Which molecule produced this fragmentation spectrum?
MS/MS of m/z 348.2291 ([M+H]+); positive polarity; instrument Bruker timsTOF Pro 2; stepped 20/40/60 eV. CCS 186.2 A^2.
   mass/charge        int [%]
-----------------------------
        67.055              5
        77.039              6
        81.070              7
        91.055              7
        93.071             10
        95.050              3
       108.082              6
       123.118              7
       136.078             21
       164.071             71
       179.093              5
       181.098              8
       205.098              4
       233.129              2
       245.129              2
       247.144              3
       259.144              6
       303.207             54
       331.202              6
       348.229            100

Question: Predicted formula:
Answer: C19H29N3O3
Question: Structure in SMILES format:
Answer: CC(C)c1cc(C(=O)N2CCCC(CC(C)(C)C(N)=O)C2)cc(O)n1
